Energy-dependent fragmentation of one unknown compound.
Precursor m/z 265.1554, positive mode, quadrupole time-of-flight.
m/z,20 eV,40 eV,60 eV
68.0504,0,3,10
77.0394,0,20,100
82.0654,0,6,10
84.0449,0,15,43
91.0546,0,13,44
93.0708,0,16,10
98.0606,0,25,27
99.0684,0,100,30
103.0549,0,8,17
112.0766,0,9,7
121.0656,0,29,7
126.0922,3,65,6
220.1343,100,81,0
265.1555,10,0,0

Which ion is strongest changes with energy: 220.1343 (C13H18NO2+) at the low end, 77.0394 (C6H5+) at the high end.
Adduct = [M+H]+
Fragments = 220.1343 C13H18NO2+, 126.0922 C7H12NO+, 121.0656 C8H9O+, 103.0549 C8H7+, 99.0684 C5H9NO+, 98.0606 C5H8NO+, 93.0708 C7H9+, 91.0546 C7H7+
Formula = C14H20N2O3
Smiles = CC1OCCN(CCOc2ccccc2)C1C(N)=O
